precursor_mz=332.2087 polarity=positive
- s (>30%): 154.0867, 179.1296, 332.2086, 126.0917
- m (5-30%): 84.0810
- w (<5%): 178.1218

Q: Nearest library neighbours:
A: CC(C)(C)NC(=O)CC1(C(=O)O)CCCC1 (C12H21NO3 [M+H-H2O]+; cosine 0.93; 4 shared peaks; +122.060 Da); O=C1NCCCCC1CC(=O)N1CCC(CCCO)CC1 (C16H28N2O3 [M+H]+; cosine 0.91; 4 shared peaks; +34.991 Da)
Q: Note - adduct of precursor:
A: [M+H]+
Q: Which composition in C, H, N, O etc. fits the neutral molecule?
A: C17H25N5O2
Q: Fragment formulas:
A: 179.1296 C9H15N4+; 154.0867 C8H12NO2+; 126.0917 C7H12NO+; 84.0810 C5H10N+
Q: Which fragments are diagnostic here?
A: 84.0810 = tetrahydropyridinium (piperidine type)
Q: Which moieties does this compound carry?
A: amide, piperidine
Q: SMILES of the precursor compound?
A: C(C)(=O)N1CCCCC1C(=O)N1CCc2nnc(N(C)C)cc2C1
Q: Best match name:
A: 1-{2-[3-(dimethylamino)-5H,6H,7H,8H-pyrido[4,3-c]pyridazine-6-carbonyl]piperidin-1-yl}ethan-1-one
Q: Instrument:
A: Bruker timsTOF Pro 2
Q: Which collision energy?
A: 20 eV
Q: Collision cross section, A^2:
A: 176.9
